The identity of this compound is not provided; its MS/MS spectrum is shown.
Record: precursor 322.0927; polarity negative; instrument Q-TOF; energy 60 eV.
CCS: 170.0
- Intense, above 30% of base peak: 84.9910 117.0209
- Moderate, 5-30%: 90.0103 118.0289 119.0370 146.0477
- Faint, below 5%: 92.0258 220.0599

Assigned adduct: [M-H]-. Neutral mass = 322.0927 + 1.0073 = 323.1000 Da.
55 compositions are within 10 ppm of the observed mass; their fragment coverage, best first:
C11H13F4N5O2 -1.7 ppm, 100%
C14H12F3N5O +1.8 ppm, 100%
C12H17F3N3O2P -3.3 ppm, 100%
C14H15F2N5S -5.1 ppm, 100%
C13H16F3NO5 +5.9 ppm, 100%
Fragment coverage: C14H12F3N5O equals C11H13F4N5O2. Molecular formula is C14H12F3N5O (+1.8 ppm, RDBE 10).
Fragment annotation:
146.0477 C6H4N5-, loss of C8H7F3O
117.0209 C5HN4-, loss of C9H10F3NO
84.9910 CF3O-, loss of C13H11N5
Substructures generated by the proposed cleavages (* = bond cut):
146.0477 *N(C)c1ncnc2nc[nH]c12
117.0209 *c1ncnc2nc[nH]c12
84.9910 *OC(F)(F)F
Annotation: CN(Cc1ccccc1OC(F)(F)F)c1ncnc2nc[nH]c12, C14H12F3N5O
